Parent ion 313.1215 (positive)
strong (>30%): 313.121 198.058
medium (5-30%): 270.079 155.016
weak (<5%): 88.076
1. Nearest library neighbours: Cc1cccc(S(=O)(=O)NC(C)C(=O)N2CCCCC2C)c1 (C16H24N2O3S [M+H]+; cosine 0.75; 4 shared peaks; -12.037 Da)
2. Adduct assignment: [M+H]+
3. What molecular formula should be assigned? C14H20N2O4S
4. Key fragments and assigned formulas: 270.079 C12H16NO4S+, 198.058 C9H12NO2S+, 155.016 C7H7O2S+
5. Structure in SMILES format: Cc1ccc(S(=O)(=O)N(C)CC(=O)N2CCOCC2)cc1
6. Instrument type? Orbitrap ID-X
7. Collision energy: NCE 20
